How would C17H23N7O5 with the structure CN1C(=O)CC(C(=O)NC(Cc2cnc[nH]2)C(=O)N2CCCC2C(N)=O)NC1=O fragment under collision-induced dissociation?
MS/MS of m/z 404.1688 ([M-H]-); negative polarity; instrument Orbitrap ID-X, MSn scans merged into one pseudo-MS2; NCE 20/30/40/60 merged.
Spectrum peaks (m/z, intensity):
mass = np.array([41.9983,81.0457,108.0566,113.0719,135.0674,136.0515,179.0570,205.1090,232.1196,250.1301,293.1358])
abundance = np.array([0.18,0.17,0.49,0.47,0.69,0.63,1.00,0.21,0.19,0.96,0.35])
annotation = ["CNO-","C4H5N2-","C5H6N3-","C5H9N2O-","C6H7N4-","C6H6N3O-","C7H7N4O2-","C10H13N4O-","","C11H16N5O2-","C12H17N6O3-"]
